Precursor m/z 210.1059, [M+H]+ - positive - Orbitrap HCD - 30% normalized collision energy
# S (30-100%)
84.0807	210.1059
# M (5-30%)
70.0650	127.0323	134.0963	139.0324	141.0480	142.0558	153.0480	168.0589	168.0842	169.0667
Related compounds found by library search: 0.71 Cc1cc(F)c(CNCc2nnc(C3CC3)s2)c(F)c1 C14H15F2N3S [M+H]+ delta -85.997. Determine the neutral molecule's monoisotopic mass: 209.0987. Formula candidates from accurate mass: C10H15N3S (-0.2 ppm), C9H17ClFNO (+1.7 ppm), C8H17FNO2P (+2.5 ppm), C7H13F2N3O2 (+5.0 ppm). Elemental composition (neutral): C10H15N3S. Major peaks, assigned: 168.0589 C7H10N3S+, 153.0480 C7H9N2S+, 142.0558 C6H10N2S+, 141.0480 C6H9N2S+, 139.0324 C6H7N2S+, 127.0323 C5H7N2S+, 84.0807 C5H10N+, 70.0650 C4H8N+. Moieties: tertiary amine, thiazole. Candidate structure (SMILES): C=CCN1CCc2nc(N)sc2CC1. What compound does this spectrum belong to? Talipexole.
